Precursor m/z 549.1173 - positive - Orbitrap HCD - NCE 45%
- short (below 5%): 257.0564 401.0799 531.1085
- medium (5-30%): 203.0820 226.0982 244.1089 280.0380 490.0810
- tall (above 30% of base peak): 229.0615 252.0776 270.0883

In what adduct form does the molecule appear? [M+H]+
Identify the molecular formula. C23H16F8N4O3
Interpreted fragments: 490.0810 C21H12F8N3O2+, 270.0883 C14H12N3O3+
Any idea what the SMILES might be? CNC(=O)c1cc(Oc2ccc(NC(=O)Nc3cc(C(F)(C(F)(F)F)C(F)(F)F)ccc3F)cc2)ccn1
Record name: APS6-45
